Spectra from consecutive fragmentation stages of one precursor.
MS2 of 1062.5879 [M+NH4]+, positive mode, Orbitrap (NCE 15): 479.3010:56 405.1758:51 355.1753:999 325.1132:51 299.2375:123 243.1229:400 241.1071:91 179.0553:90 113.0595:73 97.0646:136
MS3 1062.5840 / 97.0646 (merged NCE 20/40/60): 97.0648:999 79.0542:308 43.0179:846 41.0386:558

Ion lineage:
C52H88NO21+, minus C46H79NO20 gives C6H9O+
formula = C52H84O21
np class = Terpenoids > Steroids
name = Hoodigoside O
smiles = CC=C(C)C(=O)OC1C(C)OC(OC2C(C)OC(OC3CCC4(C)C(=CCC5C4CCC4(C)C(C(C)OC6OC(COC7OC(CO)C(O)C(O)C7O)C(O)C(O)C6O)CCC54O)C3)CC2OC)C(O)C1OC
